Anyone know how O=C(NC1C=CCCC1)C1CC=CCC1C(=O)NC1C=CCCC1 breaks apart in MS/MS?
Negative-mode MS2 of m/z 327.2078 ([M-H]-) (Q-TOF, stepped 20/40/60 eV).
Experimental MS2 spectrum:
strong (>30%): 230.1186 327.2082
medium (5-30%): 124.0773 149.0485 204.1395
weak (<5%): 148.0399 150.0564
CCS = 184.1
